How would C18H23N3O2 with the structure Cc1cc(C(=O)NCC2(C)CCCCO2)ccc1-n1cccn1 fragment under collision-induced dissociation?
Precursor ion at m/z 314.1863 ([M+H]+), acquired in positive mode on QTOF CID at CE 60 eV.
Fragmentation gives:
89.0386; 51 | 103.0545; 35 | 128.0580; 19 | 130.0656; 100 | 142.0527; 27 | 156.0685; 30 | 157.0765; 37 | 185.0718; 31
CCS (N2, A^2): 180.9
